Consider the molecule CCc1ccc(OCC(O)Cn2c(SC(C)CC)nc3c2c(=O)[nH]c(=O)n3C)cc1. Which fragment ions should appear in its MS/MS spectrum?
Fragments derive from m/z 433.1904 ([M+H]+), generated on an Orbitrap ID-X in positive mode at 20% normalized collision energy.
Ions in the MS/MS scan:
30-100%: 255.0548 [C9H11N4O3S+], 433.1910 [C21H29N4O4S+]. 5-30%: 161.0962 [C11H13O+], 237.0443 [C9H9N4O2S+], 293.1071, 311.1178, 359.1173 [C17H19N4O3S+], 377.1282 [C17H21N4O4S+]. 0-5%: 133.0649 [C9H9O+], 199.0290, 211.0291, 267.0909 [C11H15N4O2S+], 415.1804 [C21H27N4O3S+].
